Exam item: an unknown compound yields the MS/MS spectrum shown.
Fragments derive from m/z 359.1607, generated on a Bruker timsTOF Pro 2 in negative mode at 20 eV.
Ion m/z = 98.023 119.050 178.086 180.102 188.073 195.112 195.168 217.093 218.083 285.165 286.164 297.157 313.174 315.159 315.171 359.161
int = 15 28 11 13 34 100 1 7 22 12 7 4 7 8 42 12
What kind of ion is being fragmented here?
[M-H]-
Main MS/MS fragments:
315.171 C18H23N2O3-, 218.083 C12H12NO3-, 195.112 C10H15N2O2-, 188.073 C11H10NO2-, 119.050 C8H7O-
State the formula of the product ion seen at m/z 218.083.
C12H12NO3-
Composition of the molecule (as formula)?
C19H24N2O5
Sum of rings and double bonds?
9
In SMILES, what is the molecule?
COc1ccc(CNC(=O)C2CC(=O)N(C3CCCC3)C2)cc1C(=O)O
